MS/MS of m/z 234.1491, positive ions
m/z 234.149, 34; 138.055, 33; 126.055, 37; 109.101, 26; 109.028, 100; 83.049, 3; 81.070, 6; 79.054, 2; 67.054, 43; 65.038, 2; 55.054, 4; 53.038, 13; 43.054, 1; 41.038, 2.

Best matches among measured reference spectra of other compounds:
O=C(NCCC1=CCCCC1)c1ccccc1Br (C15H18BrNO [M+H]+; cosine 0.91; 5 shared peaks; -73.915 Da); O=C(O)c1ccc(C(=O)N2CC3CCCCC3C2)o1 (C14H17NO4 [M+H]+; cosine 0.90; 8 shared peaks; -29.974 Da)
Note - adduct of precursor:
[M+H-H2O]+
How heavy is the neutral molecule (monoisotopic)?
251.1521
Assigned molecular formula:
C14H21NO3
Write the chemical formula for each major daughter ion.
126.055 C6H8NO2+; 109.028 C6H5O2+; 67.054 C5H7+
Any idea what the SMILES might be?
C1CCCC(O)(CNC(=O)c2ccc(C)o2)CC1
MS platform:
Orbitrap ID-X
Collision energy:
NCE 20/30/60 merged
